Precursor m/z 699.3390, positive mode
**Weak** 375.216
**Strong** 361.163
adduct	[2M+Na]+
neutral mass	338.1743
formula	C19H22N4O2
precursor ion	C38H44N8NaO4+
fragments	361.163 C19H22N4NaO2+
instrument	Bruker timsTOF Pro 2
collision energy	stepped 20/40/60 eV
ccs	260.1
